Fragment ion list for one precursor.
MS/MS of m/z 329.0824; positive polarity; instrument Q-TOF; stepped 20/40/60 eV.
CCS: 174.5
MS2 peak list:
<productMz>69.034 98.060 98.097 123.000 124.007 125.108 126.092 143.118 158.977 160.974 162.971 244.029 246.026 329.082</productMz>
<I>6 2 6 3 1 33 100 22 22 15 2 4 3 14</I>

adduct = [M+H]+
formula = C15H18Cl2N2O2
smiles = CC(CN1CCCC1=O)NC(=O)Cc1cc(Cl)ccc1Cl
